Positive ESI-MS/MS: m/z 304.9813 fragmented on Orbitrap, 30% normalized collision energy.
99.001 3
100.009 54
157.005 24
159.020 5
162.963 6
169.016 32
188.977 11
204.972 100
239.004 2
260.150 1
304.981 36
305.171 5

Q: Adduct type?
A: [M+H]+
Q: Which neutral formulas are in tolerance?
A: C7H5Cl2F3N4O2 (-0.5 ppm), C10H9ClN2O3S2 (-0.9 ppm), C11HF5N2OS (+3.5 ppm); 36 CHNOPSFCl formulas within 5 ppm
Q: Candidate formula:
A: C10H9ClN2O3S2
Q: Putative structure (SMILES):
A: COc1cc(S(=O)(=O)Nc2nccs2)ccc1Cl
